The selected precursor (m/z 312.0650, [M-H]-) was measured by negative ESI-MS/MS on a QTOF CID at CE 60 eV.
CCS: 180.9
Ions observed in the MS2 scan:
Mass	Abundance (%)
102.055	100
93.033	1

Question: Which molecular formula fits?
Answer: C14H16ClNO5
Question: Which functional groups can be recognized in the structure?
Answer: carboxylic acid, amide, benzene ring, aryl chloride
Question: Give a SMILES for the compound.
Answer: CC(C)(NC(=O)Cc1cc(Cl)c2c(c1)OCCO2)C(=O)O
